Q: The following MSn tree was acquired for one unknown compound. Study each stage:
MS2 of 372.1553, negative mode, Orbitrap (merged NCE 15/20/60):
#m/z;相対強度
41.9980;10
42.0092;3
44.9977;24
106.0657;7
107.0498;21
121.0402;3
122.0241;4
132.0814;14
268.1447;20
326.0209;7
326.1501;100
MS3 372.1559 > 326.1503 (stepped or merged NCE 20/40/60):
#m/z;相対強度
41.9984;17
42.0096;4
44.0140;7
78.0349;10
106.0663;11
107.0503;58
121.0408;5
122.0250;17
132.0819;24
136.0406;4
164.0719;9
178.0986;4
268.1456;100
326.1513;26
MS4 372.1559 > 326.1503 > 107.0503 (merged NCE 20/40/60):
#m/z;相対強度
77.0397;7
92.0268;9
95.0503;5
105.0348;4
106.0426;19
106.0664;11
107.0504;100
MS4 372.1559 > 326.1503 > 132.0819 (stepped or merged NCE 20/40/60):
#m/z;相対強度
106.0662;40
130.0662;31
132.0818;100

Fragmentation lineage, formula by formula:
C19H22N3O5- -(CH2O2)-> C18H20N3O3- -(C11H13N3O2)-> C7H7O-
C19H22N3O5- -(CH2O2)-> C18H20N3O3- -(C9H10N2O3)-> C9H10N-
Which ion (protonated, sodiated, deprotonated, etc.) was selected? [M+HCOO]-. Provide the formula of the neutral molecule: C18H21N3O3. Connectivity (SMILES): Cc1ccc(OCC(=O)NCCCNC(=O)c2cccnc2)cc1.
